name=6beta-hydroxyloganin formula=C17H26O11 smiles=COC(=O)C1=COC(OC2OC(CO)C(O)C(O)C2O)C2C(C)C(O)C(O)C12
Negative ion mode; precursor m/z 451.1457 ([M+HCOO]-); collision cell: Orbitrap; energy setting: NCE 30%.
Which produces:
| mass | Rel. Int. |
| --- | --- |
| 44.9978 | 100 |
| 243.0864 | 57 |
| 211.0607 | 5 |
| 101.0241 | 3 |
| 143.0348 | 3 |
